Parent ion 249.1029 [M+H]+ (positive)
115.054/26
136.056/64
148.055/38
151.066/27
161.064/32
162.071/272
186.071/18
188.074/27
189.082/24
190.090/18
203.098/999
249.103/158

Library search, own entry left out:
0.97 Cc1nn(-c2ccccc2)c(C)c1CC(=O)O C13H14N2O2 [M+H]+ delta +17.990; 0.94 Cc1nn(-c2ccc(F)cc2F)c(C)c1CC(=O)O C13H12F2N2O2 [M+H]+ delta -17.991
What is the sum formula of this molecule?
C13H13FN2O2
Structural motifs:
carboxylic acid; benzene ring; pyrazole; aryl fluoride
Suggested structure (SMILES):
Cc1nn(-c2ccc(F)cc2)c(C)c1CC(=O)O
Instrument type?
Orbitrap ID-X
Which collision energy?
45% (normalized)
